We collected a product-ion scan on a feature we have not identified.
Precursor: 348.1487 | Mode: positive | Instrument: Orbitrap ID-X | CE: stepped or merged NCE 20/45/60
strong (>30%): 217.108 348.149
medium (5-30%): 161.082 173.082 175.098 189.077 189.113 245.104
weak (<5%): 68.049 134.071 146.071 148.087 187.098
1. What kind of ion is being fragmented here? [M+H]+
2. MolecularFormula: C16H21N5O2S
3. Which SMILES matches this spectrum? Cc1cc2c(N3CCOC(C(=O)N4CCSCC4)C3)nccn2n1
